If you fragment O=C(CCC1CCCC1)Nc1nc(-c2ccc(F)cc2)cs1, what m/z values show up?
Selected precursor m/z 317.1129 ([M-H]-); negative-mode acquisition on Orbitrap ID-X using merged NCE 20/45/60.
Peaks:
57.975 3
71.991 10
160.037 3
165.102 32
192.015 9 C9H5FN2S-
193.023 35 C9H6FN2S-
317.113 100 C17H18FN2OS-
